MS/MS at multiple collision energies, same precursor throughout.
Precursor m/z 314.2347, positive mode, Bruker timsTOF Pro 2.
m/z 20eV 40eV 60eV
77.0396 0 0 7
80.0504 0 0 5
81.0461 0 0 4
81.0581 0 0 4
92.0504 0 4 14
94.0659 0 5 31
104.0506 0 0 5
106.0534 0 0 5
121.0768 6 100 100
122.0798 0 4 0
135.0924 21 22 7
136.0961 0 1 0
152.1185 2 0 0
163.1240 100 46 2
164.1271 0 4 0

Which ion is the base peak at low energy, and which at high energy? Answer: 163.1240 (C10H15N2+) and 121.0768 (C7H9N2+), respectively.
1. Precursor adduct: [M+H]+
2. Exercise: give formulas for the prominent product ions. 163.1240 C10H15N2+, 135.0924 C8H11N2+, 121.0768 C7H9N2+, 94.0659 C6H8N+, 92.0504 C6H6N+
3. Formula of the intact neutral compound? C18H27N5
4. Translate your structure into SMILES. CC(C)n1ncc2c1C(NCc1cccnc1N(C)C)CCC2
